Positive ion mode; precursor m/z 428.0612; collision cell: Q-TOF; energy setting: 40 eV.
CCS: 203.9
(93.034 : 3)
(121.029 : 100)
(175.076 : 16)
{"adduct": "[M+H]+", "formula": "C20H18BrN3O3", "fragments": "175.076 C11H11O2+, 121.029 C7H5O2+", "smiles": "O=C(NCc1noc(-c2cccc(Br)c2)n1)c1ccc(OCC2CC2)cc1"}
